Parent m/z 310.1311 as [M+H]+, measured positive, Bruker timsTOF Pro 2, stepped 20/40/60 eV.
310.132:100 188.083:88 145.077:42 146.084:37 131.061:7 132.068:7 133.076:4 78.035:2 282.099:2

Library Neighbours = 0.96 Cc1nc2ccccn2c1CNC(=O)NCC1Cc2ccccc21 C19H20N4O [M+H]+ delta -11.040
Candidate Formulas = C16H15N5O2 (+4.0 ppm), C11H21FN3O4P (-5.0 ppm), C7H18F3N5O5 (-7.1 ppm); 31 CHNOPSFCl formulas within 10 ppm
Formula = C16H15N5O2
Precursor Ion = C16H16N5O2+
Fragments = 146.084 C9H10N2+, 145.077 C9H9N2+, 131.061 C8H7N2+
Smiles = CCn1cc(C#N)c(=O)n(Cc2c(C)nc3ccccn23)c1=O
